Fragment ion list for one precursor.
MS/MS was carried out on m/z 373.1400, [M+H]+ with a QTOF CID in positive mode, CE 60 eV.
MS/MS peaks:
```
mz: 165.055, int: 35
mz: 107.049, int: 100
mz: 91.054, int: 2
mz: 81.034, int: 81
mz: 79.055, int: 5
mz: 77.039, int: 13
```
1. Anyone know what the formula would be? C19H20N2O6
2. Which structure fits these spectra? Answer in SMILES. O=C(O)COc1cccc(CNC(=O)C2CC(=O)N(Cc3ccco3)C2)c1
3. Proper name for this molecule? 2-{3-[({1-[(furan-2-yl)methyl]-5-oxopyrrolidin-3-yl}formamido)methyl]phenoxy}acetic acid
